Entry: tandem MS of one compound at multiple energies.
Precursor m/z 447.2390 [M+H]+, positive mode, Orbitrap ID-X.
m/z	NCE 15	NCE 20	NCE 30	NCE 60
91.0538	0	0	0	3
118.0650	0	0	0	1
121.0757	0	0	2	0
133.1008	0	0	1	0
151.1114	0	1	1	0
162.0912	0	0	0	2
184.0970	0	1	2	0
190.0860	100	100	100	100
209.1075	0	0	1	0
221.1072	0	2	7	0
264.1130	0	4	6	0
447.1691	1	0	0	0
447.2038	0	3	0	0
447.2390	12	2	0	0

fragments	190.0860 C11H12NO2+
formula	C26H30N4O3
smiles	Cc1nc2ccccc2c(=O)n1CC1CCN(C(=O)c2ccc(N3CCOCC3)cc2)CC1
